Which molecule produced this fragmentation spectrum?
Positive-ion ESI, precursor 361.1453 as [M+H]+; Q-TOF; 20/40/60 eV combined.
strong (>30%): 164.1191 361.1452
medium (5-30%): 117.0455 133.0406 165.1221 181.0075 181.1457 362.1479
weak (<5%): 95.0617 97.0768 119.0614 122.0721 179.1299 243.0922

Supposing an [M+H]+ ion, M works out to 361.1453 - 1.0073 = 360.1380 Da.
Accurate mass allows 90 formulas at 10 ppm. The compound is C16H20N6O2S (+3.3 ppm, 10 rings plus double bonds).
The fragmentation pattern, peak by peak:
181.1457 C9H17N4+, loss of C7H4N2O2S
181.0075 C7H5N2O2S+, loss of C9H16N4
164.1191 C9H14N3+, loss of C7H7N3O2S
122.0721 C6H8N3+, loss of C10H13N3O2S
117.0455 C7H5N2+, loss of C9H16N4O2S
Rough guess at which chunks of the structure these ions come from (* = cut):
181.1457 *NC1CCCn2nc(C(C)C)nc21
181.0075 *S(=O)(=O)c1c[nH]c2ncccc12
164.1191 *C1CCCn2nc(C(C)C)nc21
117.0455 *c1c[nH]c2ncccc12
Which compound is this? N-[2-(propan-2-yl)-5H,6H,7H,8H-[1,2,4]triazolo[1,5-a]pyridin-8-yl]-1H-pyrrolo[2,3-b]pyridine-3-sulfonamide, C16H20N6O2S, SMILES CC(C)c1nc2n(n1)CCCC2NS(=O)(=O)c1c[nH]c2ncccc12.
